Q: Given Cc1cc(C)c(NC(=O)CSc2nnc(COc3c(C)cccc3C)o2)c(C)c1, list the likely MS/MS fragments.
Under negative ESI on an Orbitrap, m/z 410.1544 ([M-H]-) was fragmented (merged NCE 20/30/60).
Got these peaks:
Tall [over 30%] at m/z 121.065.
Medium [5 to 30%] at m/z 41.998 57.975 113.989.
Short [up to 5%] at m/z 203.082 235.054 410.154.
